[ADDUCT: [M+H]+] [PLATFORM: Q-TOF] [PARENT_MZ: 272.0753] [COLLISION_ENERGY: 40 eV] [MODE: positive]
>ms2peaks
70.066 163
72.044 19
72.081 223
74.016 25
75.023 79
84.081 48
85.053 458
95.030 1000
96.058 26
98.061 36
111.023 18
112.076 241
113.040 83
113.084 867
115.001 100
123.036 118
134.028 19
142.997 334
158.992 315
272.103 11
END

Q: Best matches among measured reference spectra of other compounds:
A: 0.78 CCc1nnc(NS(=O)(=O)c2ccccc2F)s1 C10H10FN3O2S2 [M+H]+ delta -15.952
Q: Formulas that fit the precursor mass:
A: C12H14FNO3S (+0.7 ppm), C8H13N7S2 (+2.4 ppm), C12H17NO2S2 (-7.6 ppm), C12H9N5O3 (-9.3 ppm); 28 CHNOPSFCl formulas within 10 ppm
Q: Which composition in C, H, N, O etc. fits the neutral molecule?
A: C12H14FNO3S
Q: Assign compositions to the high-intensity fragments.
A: 158.992 C6H4FO2S+, 142.997 C6H4FOS+, 113.084 C6H11NO+, 95.030 C6H4F+, 85.053 C4H7NO+
Q: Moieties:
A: amide; sulfone; benzene ring; pyrrolidine; aryl fluoride
Q: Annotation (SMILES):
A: O=C(CS(=O)(=O)c1ccc(F)cc1)N1CCCC1
